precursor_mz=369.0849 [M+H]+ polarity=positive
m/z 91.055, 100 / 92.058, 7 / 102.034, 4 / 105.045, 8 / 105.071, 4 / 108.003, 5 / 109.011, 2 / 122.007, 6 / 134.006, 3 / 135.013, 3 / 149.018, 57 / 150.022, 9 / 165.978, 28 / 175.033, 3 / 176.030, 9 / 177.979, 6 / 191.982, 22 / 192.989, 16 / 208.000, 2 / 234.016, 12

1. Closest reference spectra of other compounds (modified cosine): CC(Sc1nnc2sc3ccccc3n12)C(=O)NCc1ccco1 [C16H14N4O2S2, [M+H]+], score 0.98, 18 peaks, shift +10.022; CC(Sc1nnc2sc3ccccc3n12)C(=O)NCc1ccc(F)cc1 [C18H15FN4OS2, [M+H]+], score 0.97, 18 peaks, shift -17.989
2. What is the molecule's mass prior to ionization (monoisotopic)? 368.0766
3. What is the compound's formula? C18H16N4OS2
4. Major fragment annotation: 234.016 C10H8N3S2+; 91.055 C7H7+
5. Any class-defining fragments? 91.055 = benzyl/tropylium
6. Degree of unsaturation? 13
7. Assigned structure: CC(Sc1nnc2sc3ccccc3n12)C(=O)NCc1ccccc1
8. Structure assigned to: N-benzyl-2-{7-thia-2,4,5-triazatricyclo[6.4.0.0,2,6]dodeca-1(12),3,5,8,10-pentaen-3-ylsulfanyl}propanamide
9. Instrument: Bruker timsTOF Pro 2
10. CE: 60 eV
11. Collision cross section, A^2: 188.9
